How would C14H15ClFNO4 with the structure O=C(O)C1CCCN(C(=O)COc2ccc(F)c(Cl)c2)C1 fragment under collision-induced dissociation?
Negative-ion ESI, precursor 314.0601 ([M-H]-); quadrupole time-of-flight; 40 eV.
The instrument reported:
Masse 109.009, Int. 4.9 = C6H2FO-
Masse 128.072, Int. 10.0 = C6H10NO2-
Masse 144.986, Int. 100.0 = C6H3ClFO-
Masse 212.065, Int. 8.3 = C11H12ClFN-
CCS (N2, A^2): 169.4
